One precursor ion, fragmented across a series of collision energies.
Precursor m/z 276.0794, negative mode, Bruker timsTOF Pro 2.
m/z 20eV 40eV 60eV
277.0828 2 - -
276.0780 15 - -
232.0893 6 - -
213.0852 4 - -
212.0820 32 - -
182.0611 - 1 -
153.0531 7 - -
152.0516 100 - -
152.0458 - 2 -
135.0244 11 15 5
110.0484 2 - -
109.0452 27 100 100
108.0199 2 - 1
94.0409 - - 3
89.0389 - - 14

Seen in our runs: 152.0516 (C8H7FNO-) tops the low-energy scan, 109.0452 (C7H6F-) tops the high-energy scan.
Question: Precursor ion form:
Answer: [M-H]-
Question: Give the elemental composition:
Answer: C13H12FN3O3
Question: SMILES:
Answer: O=C(O)Cn1ccc(NC(=O)Cc2cccc(F)c2)n1
